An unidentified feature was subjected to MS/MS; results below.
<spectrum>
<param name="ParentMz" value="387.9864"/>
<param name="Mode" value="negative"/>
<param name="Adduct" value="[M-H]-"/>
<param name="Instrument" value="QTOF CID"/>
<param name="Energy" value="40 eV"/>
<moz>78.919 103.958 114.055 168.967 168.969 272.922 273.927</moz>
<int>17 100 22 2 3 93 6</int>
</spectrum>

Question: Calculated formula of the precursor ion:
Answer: C14H15BrNO5S-
Question: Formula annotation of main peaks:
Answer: 272.922 C9H6BrO3S-; 114.055 C5H8NO2-; 103.958 C2O3S-; 78.919 Br-
Question: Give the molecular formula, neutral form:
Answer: C14H16BrNO5S
Question: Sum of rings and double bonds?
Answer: 7
Question: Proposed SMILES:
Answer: O=C(O)C1CCCN1C(=O)CS(=O)(=O)Cc1ccc(Br)cc1
